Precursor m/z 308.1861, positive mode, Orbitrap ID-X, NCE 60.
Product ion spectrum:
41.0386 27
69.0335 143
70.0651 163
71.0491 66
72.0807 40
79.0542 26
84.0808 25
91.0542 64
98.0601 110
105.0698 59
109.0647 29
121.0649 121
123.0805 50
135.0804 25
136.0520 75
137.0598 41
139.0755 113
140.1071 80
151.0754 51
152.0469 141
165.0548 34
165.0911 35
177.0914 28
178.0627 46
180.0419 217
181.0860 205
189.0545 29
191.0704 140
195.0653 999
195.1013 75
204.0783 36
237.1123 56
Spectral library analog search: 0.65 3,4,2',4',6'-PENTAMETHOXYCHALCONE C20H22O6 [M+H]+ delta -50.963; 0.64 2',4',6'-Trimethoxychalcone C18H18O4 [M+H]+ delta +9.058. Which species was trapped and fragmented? [M+H]+. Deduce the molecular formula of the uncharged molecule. C17H25NO4. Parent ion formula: C17H26NO4+. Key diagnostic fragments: 70.0651 = pyrrolinium (proline/pyrrolidine immonium). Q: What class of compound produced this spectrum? Organic oxygen compounds > Organooxygen compounds > Carbonyl compounds. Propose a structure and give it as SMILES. COc1cc(OC)c(C(=O)CCCN2CCCC2)c(OC)c1. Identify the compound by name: Buflomedil.
